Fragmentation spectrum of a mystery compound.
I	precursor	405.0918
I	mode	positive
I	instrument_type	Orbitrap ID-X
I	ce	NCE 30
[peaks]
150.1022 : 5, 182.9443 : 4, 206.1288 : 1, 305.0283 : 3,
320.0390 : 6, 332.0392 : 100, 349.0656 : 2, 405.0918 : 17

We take [M+H]+, so the intact neutral weighs 405.0918 - 1.0073 = 404.0845 Da.
The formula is C18H21BrN4O2 (-0.7 ppm, RDBE 10).
With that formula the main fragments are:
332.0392 C15H15BrN3O+, loss of C3H7NO
320.0390 C14H15BrN3O+, loss of C4H7NO
182.9443 C7H4BrO+, loss of C11H18N4O
150.1022 C8H12N3+, loss of C10H10BrNO2
Compound: N-{[5-(3-BROMOBENZOYL)-3-METHYL-3H,4H,5H,6H,7H-IMIDAZO[4,5-C]PYRIDIN-2-YL]METHYL}PROPANAMIDE. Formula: C18H21BrN4O2. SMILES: c1(CNC(=O)CC)nc2c(n1C)CN(C(=O)c1cccc(Br)c1)CC2.
